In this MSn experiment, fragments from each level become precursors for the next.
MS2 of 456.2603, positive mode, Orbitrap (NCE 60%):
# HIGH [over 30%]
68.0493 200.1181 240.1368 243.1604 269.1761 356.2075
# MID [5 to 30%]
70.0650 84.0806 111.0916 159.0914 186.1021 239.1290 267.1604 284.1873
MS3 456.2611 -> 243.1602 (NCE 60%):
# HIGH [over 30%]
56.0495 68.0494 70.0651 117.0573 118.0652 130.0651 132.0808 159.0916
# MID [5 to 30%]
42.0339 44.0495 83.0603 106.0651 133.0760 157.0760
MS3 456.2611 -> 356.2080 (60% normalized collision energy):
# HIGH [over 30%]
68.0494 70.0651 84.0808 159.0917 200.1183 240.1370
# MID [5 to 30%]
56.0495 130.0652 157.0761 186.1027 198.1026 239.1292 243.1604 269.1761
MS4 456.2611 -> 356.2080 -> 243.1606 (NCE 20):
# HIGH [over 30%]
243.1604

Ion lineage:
C24H34N5O4+ -(C10H15NO4)-> C14H19N4+
C24H34N5O4+ -(C5H8O2)-> C19H26N5O2+ -(C5H7NO2)-> C14H19N4+
Q: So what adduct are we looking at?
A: [M+H]+
Q: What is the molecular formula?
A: C24H33N5O4
Q: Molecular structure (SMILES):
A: Cc1cc(N2CCN(C3CC(C(=O)O)N(C(=O)OC(C)(C)C)C3)CC2)n(-c2ccccc2)n1
